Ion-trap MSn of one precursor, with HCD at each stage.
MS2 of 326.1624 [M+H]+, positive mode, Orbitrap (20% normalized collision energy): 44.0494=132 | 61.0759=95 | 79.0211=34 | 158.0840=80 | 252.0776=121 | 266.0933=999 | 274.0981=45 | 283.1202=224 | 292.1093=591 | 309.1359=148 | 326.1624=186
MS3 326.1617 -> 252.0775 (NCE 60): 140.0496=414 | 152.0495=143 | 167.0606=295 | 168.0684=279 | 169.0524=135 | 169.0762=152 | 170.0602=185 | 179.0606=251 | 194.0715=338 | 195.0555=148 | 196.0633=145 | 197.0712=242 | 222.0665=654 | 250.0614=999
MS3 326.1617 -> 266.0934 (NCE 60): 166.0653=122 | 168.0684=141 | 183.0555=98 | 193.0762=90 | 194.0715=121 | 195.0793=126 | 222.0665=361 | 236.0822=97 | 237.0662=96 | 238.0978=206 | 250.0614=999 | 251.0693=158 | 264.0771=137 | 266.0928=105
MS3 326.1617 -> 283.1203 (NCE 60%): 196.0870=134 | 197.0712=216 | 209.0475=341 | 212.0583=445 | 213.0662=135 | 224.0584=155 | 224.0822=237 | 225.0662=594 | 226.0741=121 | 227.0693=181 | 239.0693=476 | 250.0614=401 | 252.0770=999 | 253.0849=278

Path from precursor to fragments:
C17H20N5O2+ -(C3H10N2)-> C14H10N3O2+
C17H20N5O2+ -(C2H8N2)-> C15H12N3O2+
C17H20N5O2+ -(C2H5N)-> C15H15N4O2+
1. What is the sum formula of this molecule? C17H19N5O2
2. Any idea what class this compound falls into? Organoheterocyclic compounds > Isoquinolines and derivatives > Isoquinoline quinones
3. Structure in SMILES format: c1cncc2c1C(=O)c1c(NCCN)ccc(NCCN)c1C2=O
4. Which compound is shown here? Pixantrone
